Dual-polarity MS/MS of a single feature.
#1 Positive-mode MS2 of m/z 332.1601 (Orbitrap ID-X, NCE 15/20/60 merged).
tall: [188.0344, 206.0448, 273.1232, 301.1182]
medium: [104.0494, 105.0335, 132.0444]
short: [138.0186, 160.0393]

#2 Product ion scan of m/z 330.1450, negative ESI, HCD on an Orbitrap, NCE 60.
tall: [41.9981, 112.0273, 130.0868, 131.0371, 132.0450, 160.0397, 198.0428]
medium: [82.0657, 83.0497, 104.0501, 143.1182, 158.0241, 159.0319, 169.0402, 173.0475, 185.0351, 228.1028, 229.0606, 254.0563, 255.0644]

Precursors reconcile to 331.1528 from 332.1601 as [M+H]+; 331.1523 from 330.1450 as [M-H]-.
{"formula": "C17H21N3O4", "fragments": "from the [M+H]+ precursor, 301.1182 C16H17N2O4+, 273.1232 C15H17N2O3+, 188.0344 C10H6NO3+, 132.0444 C8H6NO+, 104.0494 C7H6N+", "smiles": "C(CC(C)C)(NC(=O)c1ccc(-c2ccco2)[nH]c1=O)C(=O)NC"}
